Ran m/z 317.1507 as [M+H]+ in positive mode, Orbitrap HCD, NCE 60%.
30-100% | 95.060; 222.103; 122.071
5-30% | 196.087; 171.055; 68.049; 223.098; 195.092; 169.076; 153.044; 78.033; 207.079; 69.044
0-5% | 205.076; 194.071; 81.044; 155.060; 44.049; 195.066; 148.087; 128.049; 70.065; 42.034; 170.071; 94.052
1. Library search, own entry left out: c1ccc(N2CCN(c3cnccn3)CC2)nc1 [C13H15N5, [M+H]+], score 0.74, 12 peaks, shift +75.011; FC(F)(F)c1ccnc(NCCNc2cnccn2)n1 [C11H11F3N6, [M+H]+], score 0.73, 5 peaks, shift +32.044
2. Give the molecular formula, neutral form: C18H16N6
3. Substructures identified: nitrile, benzene ring, pyridine, piperazine, pyrimidine
4. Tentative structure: N#Cc1cc2ccccc2nc1N1CCN(c2ccncn2)CC1
